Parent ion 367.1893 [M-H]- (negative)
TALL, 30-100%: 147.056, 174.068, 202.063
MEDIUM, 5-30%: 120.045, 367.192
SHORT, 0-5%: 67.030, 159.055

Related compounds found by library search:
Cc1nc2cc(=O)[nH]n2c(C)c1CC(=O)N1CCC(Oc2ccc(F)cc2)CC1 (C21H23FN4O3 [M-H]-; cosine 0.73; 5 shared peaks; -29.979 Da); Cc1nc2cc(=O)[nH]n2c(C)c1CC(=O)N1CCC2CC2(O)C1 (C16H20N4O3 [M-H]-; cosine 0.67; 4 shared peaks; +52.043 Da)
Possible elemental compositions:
C19H24N6O2 (+1.4 ppm), C17H37O2PS2 (-1.9 ppm), C14H25ClN10 (+3.7 ppm), C21H33ClOS (+6.8 ppm); 54 CHNOPSFCl formulas within 10 ppm
What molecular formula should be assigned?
C19H24N6O2
Write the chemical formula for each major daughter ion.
202.063 C10H8N3O2-; 174.068 C9H8N3O-; 147.056 C8H7N2O-
What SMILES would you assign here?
Cc1nc2cc(=O)[nH]n2c(C)c1CC(=O)N1CCC(Cn2cccn2)CC1
MS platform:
Bruker timsTOF Pro 2
Collision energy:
40 eV
Collision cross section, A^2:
183.5
